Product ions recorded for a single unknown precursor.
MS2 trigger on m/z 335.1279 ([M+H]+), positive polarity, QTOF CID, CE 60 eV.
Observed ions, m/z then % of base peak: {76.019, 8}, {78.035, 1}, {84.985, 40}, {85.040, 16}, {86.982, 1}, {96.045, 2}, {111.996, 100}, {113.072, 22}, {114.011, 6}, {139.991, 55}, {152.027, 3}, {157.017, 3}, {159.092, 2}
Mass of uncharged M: 334.1197. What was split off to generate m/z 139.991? C10H17N3O. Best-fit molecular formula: C16H19ClN4O2. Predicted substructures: amide, pyridine, pyrazole, aryl chloride. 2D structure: c1nn(CC)cc1OC1CCCC1NC(=O)c1ccncc1Cl.
